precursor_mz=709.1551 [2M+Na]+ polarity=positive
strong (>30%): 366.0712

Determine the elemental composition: C11H16F3N3O4S
MS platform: Bruker timsTOF Pro 2
Energy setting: stepped 20/40/60 eV
Collision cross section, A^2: 267.1
